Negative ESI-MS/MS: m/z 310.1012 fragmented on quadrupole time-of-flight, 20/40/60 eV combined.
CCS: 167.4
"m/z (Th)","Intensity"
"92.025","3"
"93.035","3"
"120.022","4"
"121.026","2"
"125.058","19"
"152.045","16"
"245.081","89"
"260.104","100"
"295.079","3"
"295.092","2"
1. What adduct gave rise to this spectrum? [M-H]-
2. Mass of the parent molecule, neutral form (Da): 311.1081
3. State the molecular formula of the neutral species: C14H15F2N3O3
4. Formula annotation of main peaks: 260.104 C13H14N3O3-; 245.081 C12H11N3O3-; 152.045 C6H6N3O2-
5. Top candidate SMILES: C(=O)(Nc1c(C)nn(C)c1OC)c1ccccc1OC(F)F
